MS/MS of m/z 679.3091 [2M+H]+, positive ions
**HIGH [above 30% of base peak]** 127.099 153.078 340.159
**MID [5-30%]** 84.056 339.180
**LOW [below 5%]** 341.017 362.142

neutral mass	339.1507
formula	C15H19F2N5O2
groups	urea; benzene ring
smiles	CC(NC(=O)NCc1cccc(OCC(F)F)c1)c1nncn1C
instrument	Bruker timsTOF Pro 2
collision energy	40 eV
ccs	239.7
